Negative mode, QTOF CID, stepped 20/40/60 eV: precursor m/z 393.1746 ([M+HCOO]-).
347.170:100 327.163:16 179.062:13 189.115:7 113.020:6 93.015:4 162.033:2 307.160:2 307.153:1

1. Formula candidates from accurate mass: C18H22F2N4O (+0.7 ppm), C13H20N10O2 (-1.9 ppm), C15H23F3N4O2 (-2.6 ppm); 45 CHNOPSFCl formulas within 10 ppm
2. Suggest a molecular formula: C18H22F2N4O
3. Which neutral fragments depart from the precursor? CH2O2 (formic acid from the adduct) to 347.170
4. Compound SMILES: CC(NC(=O)N1CCCC1Cc1ccnn1C)c1cccc(F)c1F
5. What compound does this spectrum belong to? (2S)-N-[1-(2,3-difluorophenyl)ethyl]-2-[(1-methyl-1H-pyrazol-5-yl)methyl]pyrrolidine-1-carboxamide
